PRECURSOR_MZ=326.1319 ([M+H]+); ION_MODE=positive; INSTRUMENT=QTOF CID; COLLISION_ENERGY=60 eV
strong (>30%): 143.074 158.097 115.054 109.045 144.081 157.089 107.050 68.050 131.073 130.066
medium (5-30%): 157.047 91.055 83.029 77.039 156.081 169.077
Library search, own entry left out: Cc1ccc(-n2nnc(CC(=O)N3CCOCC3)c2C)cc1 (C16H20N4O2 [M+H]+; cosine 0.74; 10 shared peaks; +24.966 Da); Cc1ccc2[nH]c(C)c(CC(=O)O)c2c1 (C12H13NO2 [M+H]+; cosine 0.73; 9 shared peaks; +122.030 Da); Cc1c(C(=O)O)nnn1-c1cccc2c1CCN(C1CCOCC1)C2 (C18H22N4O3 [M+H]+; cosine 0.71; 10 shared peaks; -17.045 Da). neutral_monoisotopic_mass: 325.1238. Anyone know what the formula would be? C15H17F2N3O3. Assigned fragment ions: 169.077 C8H10FN2O+, 157.047 C8H7F2O+, 109.045 C7H6F+, 107.050 C7H7O+, 91.055 C7H7+, 77.039 C6H5+, 68.050 C4H6N+. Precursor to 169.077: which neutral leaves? C7H8FNO2. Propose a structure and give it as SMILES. N(Cc1cccc(OC(F)F)c1)C(=O)NCc1c(C)noc1C.
